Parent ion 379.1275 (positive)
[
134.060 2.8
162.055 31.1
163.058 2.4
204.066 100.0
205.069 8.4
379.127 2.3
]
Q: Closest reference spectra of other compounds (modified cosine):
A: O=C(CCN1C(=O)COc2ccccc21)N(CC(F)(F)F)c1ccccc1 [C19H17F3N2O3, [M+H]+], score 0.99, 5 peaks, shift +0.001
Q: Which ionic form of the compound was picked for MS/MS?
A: [M+H]+
Q: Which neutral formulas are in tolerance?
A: C14H20F6N2OS (+0.4 ppm), C19H17F3N2O3 (+2.9 ppm), C15H24FN2O4PS (+6.3 ppm), C14H15F5N6O (-6.7 ppm); 137 CHNOPSFCl formulas within 10 ppm
Q: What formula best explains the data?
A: C19H17F3N2O3
Q: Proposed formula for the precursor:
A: C19H18F3N2O3+
Q: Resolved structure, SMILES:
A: C(CN1C(=O)COc2ccccc21)C(=O)N(CC(F)F)c1ccc(F)cc1
Q: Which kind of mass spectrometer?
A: Bruker timsTOF Pro 2
Q: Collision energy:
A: 20 eV
Q: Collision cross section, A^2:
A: 183.4
